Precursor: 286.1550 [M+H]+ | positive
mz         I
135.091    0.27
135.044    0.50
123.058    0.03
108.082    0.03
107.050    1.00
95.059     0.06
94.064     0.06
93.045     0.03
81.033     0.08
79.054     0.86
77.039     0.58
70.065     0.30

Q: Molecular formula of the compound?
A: C16H19N3O2
Q: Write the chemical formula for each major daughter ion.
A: 107.050 C7H7O+; 79.054 C6H7+; 77.039 C6H5+
Q: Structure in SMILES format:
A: Cn1cc(C2CCCN2C(=O)C2CC2c2ccco2)cn1
Q: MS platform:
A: Bruker timsTOF Pro 2
Q: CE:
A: 40 eV
Q: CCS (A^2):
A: 162.4
